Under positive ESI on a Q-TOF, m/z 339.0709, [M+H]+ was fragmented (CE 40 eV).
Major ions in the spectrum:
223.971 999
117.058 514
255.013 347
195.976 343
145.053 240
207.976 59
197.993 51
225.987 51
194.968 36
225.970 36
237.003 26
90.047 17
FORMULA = C15H19BrN2O2
SMILES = O=C(c1cc(Br)cnc1C1CC1)N(C)CC1(CO)CC1
